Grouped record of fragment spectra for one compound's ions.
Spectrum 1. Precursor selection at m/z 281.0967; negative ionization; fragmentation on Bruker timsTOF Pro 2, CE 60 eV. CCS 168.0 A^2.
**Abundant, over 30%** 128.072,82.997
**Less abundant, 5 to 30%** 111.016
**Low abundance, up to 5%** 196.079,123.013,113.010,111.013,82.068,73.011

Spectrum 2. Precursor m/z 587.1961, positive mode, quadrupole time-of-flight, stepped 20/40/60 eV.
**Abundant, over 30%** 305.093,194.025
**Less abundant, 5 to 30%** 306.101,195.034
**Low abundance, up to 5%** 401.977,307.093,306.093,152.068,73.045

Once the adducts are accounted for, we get 282.1040 from 281.0967 as [M-H]-, 282.1034 from 587.1961 as [2M+Na]+.
FORMULA	C13H18N2O3S
FRAGMENTS	from the [M-H]- precursor, 128.072 C6H10NO2-; 111.016 C5H5NS-; 82.997 C4H3S-; 82.068 C5H8N-
SMILES	c1(C)nc(CCC(=O)N2CCCC2(C)C(=O)O)cs1
